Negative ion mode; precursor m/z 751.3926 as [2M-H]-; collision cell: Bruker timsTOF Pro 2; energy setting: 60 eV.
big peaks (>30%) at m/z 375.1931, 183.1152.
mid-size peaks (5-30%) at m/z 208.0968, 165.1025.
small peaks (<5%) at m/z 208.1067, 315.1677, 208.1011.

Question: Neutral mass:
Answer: 376.1998
Question: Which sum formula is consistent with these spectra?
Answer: C20H28N2O5
Question: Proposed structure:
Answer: O=C1CCCCCCN1CC(=O)NC(C)(CC(=O)O)c1cccc(OC)c1
